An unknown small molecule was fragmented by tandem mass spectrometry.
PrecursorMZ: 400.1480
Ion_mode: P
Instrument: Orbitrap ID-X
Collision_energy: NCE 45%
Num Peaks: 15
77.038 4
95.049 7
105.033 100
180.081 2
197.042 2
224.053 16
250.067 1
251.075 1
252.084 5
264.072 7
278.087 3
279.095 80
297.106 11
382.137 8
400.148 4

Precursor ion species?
[M+H]+
Which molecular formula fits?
C24H21N3OS
SMILES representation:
CCc1nc(-c2cccc(C)c2)c(-c2ccnc(NC(=O)c3ccccc3)c2)s1
